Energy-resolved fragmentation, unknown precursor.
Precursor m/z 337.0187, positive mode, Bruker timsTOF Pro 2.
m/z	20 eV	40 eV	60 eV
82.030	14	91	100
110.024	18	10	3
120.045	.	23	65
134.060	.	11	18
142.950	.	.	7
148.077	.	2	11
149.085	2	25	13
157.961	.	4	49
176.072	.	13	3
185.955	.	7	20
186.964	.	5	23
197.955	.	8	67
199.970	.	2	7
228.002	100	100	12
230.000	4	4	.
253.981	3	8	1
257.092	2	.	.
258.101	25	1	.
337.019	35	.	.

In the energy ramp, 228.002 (C9H11BrNO+) starts as the base peak and 82.030 (C4H4NO+) ends as it.
ADDUCT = [M+H]+
FORMULA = C14H13BrN2O3
SMILES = c1cc2c(cc1Br)N(C(=O)Cc1ccon1)CC(C)O2
NAME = 1-(6-bromo-2-methyl-3,4-dihydro-2H-1,4-benzoxazin-4-yl)-2-(1,2-oxazol-3-yl)ethan-1-one
